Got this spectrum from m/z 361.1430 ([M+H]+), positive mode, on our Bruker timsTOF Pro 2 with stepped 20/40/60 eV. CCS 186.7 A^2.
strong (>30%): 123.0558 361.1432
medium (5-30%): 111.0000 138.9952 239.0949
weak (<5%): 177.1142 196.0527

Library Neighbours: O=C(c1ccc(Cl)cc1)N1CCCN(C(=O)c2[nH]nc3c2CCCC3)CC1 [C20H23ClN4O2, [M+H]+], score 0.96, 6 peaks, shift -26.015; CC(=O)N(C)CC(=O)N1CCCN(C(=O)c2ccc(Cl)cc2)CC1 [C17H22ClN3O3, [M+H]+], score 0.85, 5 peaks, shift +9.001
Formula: C18H21ClN4O2
Precursor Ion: C18H22ClN4O2+
Fragments: 239.0949 C12H16ClN2O+; 196.0527 C10H11ClNO+; 138.9952 C7H4ClO+; 123.0558 C6H7N2O+; 111.0000 C6H4Cl+
Groups: amide, benzene ring, pyrazole, aryl chloride
Smiles: Cc1[nH]nc(C(=O)N2CCCN(C(=O)c3cccc(Cl)c3)CC2)c1C
